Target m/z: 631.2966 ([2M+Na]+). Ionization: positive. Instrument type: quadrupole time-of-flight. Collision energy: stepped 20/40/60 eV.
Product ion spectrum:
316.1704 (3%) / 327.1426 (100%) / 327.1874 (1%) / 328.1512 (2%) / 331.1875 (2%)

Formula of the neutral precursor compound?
C15H20N4O3
Identify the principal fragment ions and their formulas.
327.1426 C15H20N4NaO3+
